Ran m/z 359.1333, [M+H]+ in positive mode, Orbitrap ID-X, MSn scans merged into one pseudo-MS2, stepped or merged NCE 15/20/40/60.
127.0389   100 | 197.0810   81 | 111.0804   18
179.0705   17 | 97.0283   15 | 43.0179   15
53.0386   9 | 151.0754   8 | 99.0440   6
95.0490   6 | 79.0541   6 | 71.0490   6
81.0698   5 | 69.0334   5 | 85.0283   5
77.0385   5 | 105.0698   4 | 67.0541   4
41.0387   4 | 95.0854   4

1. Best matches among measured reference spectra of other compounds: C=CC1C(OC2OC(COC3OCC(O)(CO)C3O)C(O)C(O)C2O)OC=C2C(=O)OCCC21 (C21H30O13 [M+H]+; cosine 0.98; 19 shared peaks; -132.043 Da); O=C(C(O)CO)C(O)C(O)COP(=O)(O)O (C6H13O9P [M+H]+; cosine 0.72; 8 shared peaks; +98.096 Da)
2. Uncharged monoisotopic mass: 358.1264
3. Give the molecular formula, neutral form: C16H22O9
4. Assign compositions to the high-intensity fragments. 197.0810 C10H13O4+, 179.0705 C10H11O3+, 127.0389 C6H7O3+, 111.0804 C7H11O+, 97.0283 C5H5O2+
5. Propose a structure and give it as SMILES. C=CC1C(OC2OC(CO)C(O)C(O)C2O)OC=C2C(=O)OCCC21
6. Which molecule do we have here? Sweroside
7. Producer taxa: Swertia japonica, Lonicera japonica, Gentiana lutea and others
